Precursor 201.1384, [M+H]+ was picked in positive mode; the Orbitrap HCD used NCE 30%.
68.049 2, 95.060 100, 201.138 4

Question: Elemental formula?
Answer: C13H16N2
Question: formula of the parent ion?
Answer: C13H17N2+
Question: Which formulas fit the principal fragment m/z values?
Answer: 95.060 C5H7N2+
Question: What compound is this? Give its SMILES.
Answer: Cc1c(C)cccc1C(C)c1cnc[nH]1
